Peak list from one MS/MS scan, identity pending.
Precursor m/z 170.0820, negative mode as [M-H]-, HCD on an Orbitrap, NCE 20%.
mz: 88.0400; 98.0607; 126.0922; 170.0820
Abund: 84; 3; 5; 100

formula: C8H13NO3
smiles: CC(NC(=O)C1CCC1)C(=O)O
